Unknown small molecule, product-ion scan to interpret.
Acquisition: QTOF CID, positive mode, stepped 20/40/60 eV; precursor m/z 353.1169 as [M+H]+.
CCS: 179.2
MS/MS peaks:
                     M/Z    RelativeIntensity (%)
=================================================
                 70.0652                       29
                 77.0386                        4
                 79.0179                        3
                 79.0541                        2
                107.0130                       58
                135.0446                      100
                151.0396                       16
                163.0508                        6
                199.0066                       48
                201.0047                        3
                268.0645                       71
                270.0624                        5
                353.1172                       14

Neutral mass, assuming [M+H]+: 353.1169 - 1.0073 = 352.1096 Da.
Formula: C16H20N2O5S, +0.9 ppm, RDBE 8 (one of 103 candidates at 10 ppm).
Product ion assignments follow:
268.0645 C12H14NO4S+, loss of C4H7NO
199.0066 C8H7O4S+, loss of C8H14N2O
135.0446 C8H7O2+, loss of C8H14N2O3S
107.0130 C6H3O2+, loss of C10H18N2O3S
79.0179 C5H3O+, loss of C11H18N2O4S
77.0386 C6H5+, loss of C10H16N2O5S; phenyl
70.0652 C4H8N+, loss of C12H13NO5S; pyrrolinium (proline/pyrrolidine immonium)
Which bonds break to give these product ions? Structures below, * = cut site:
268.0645 *C1CCCN1S(=O)(=O)c1ccc2c(c1)OCCO2
199.0066 *S(=O)(=O)c1ccc2c(c1)OCCO2
135.0446 *c1ccc2c(c1)OCCO2
70.0652 *C1CCCN1*
Solution: 1-(2,3-dihydro-1,4-benzodioxine-6-sulfonyl)-N-(prop-2-en-1-yl)pyrrolidine-2-carboxamide (C16H20N2O5S), SMILES C=CCNC(=O)C1CCCN1S(=O)(=O)c1ccc2c(c1)OCCO2.
